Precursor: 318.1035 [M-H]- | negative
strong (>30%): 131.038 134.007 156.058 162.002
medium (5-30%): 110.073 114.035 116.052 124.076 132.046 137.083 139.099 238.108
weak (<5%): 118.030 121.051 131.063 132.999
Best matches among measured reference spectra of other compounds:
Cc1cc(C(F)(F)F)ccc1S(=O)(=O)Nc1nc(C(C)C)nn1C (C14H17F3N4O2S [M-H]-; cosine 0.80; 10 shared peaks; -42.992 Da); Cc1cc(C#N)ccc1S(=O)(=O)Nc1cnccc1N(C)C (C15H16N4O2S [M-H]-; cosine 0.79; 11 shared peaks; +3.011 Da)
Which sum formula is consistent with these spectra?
C14H17N5O2S
Functional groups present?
nitrile, sulfonamide, benzene ring
Identify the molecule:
4-cyano-2-methyl-N-[1-methyl-3-(propan-2-yl)-1H-1,2,4-triazol-5-yl]benzene-1-sulfonamide
SMILES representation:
Cc1cc(C#N)ccc1S(=O)(=O)Nc1nc(C(C)C)nn1C
MS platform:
Bruker timsTOF Pro 2
CE:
60 eV
Collision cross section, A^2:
172.8
